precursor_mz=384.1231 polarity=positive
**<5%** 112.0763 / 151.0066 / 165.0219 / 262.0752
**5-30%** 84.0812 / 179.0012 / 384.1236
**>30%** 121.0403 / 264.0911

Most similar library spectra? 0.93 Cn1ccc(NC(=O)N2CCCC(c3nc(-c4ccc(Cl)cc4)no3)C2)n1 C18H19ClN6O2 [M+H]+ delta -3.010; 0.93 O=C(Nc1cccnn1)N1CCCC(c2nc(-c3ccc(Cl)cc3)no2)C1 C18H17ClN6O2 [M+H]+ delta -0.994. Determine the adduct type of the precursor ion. [M+H]+. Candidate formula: C19H18ClN5O2. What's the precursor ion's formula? C19H19ClN5O2+. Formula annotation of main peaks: 264.0911 C13H15ClN3O+, 179.0012 C8H4ClN2O+, 121.0403 C6H5N2O+. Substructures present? urea, benzene ring, pyridine, piperidine, aryl chloride. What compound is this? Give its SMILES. O=C(Nc1cccnc1)N1CCCC(c2nc(-c3ccc(Cl)cc3)no2)C1. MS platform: Bruker timsTOF Pro 2. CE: stepped 20/40/60 eV. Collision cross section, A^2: 187.7.
